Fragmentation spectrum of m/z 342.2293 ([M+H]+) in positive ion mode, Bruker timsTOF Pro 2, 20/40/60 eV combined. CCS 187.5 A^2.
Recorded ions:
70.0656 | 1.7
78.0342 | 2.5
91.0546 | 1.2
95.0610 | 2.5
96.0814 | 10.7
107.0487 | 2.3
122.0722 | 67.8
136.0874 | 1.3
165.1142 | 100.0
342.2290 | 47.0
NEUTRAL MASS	341.2216
FRAGMENTS	165.1142 C8H13N4+, 122.0722 C6H8N3+, 96.0814 C6H10N+
FORMULA	C19H27N5O
RDBE	9
GROUPS	amide, tertiary amine, benzene ring, piperidine
SMILES	CC(C)N(Cc1ccccc1)C(=O)CN1CCC(c2nnc[nH]2)CC1
NAME	N-benzyl-N-(propan-2-yl)-2-[4-(4H-1,2,4-triazol-3-yl)piperidin-1-yl]acetamide
